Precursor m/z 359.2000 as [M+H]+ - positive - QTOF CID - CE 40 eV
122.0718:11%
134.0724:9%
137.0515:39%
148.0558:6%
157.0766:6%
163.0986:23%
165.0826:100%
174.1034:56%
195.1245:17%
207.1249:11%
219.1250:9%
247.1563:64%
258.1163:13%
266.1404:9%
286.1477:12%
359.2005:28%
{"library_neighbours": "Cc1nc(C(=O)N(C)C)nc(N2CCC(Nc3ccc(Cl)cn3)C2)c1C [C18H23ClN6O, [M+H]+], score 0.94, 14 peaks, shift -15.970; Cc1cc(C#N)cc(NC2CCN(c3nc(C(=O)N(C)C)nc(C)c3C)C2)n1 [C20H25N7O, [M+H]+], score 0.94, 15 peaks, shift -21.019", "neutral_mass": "358.1917", "candidate_formulas": "C18H23FN6O (+2.8 ppm), C13H29F2N4O3P (-5.1 ppm), C13H30N2O9 (-6.7 ppm); 51 CHNOPSFCl formulas within 10 ppm", "formula": "C18H23FN6O", "smiles": "Cc1nc(C(=O)N(C)C)nc(N2CCC(Nc3ncccc3F)C2)c1C", "name": "4-[(3R)-3-[(3-fluoropyridin-2-yl)amino]pyrrolidin-1-yl]-N,N,5,6-tetramethylpyrimidine-2-carboxamide"}
